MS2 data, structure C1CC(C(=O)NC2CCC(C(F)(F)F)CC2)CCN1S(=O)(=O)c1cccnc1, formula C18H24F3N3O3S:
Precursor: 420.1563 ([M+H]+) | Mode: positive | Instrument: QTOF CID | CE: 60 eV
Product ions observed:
Product m/z;Int.;annotation
78.034;1.00;C5H4N+
82.065;0.38;C5H8N+
141.996;0.26;
171.023;0.13;
225.070;0.09;
80.050;0.08;C5H6N+
111.061;0.05;C7H8F+
131.067;0.04;C7H9F2+
109.045;0.04;C7H6F+
222.111;0.03;C10H15F3NO+
68.049;0.03;C4H6N+
144.011;0.03;C5H6NO2S+
96.045;0.03;
110.060;0.03;C6H8NO+
84.080;0.02;C5H10N+
166.085;0.02;C7H11F3N+
Collision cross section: 190.7
